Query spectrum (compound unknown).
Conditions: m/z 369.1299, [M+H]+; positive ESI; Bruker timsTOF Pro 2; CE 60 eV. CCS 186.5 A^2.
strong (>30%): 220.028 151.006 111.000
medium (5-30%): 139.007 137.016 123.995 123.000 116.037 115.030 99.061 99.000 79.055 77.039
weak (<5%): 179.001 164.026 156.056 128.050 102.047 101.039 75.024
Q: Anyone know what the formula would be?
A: C17H19ClF2N4O
Q: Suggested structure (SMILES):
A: Cc1nn(-c2cccc(Cl)c2)nc1C(=O)N(C)C1CCC(F)(F)CC1
Q: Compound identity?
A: 2-(3-chlorophenyl)-N-(4,4-difluorocyclohexyl)-N,5-dimethyl-2H-1,2,3-triazole-4-carboxamide
